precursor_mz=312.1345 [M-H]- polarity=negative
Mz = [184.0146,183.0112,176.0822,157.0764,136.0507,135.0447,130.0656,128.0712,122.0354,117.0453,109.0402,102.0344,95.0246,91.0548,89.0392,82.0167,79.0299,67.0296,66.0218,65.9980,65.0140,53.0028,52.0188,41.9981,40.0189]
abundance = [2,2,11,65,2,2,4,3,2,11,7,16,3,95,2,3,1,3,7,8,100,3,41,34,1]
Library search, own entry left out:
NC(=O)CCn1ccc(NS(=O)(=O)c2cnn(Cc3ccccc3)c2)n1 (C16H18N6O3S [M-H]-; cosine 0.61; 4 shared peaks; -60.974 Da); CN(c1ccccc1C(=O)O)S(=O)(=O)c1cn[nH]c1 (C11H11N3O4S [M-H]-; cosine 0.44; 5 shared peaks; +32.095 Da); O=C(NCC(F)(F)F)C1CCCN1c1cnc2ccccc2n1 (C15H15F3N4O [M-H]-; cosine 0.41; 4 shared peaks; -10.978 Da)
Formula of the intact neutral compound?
C17H19N3O3
Motif-indicating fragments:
41.9981 = cyanate
Functional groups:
carboxylic acid, amide, benzene ring, piperidine, pyrazole
Report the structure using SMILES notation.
O=C(O)C1CCCN(C(=O)c2cnn(Cc3ccccc3)c2)C1
Instrument:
Orbitrap ID-X
CE:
60% (normalized)
